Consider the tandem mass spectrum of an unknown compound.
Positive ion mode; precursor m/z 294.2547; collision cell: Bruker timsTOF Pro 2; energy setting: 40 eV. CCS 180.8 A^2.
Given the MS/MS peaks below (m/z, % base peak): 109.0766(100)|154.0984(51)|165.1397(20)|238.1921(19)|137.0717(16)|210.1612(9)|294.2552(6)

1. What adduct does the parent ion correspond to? [M+H]+
2. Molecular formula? C17H31N3O
3. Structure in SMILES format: CCC(C)(CC)NC(=O)Cc1c(C)nn(CC(C)C)c1C
